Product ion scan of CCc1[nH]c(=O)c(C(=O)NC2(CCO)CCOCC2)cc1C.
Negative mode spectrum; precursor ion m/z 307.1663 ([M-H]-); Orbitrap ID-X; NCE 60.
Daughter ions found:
abundant (> 30 %): 41.998 [CNO-] 108.045 [C6H6NO-] 136.076 [C8H10NO-] 161.071 [C9H9N2O-] 179.082 [C9H11N2O2-]. less abundant (5–30 %): 134.061 [C8H8NO-] 231.113 [C13H15N2O2-] 307.166 [C16H23N2O4-]. low abundance (≤ 5 %): 121.053 [C7H7NO-] 163.087 [C9H11N2O-] 180.066 289.156 [C16H21N2O3-].
